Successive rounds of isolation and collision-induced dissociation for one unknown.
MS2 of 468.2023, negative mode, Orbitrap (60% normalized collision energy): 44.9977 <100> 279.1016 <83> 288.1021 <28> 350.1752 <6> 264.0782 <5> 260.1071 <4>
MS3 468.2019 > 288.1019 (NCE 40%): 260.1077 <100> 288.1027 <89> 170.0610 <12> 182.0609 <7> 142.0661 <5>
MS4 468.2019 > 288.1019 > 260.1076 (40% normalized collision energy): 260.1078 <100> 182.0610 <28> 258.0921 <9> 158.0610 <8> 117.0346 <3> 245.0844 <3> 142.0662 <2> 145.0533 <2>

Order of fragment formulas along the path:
C26H30NO7- -(C7H16O5)-> C19H14NO2- -(CO)-> C18H14NO-
Which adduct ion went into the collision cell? [M+HCOO]-
Chemical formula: C25H29NO5
What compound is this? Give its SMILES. COCCCNC(=O)C(C)Oc1cc(C)cc2oc(=O)c(Cc3ccccc3)c(C)c12
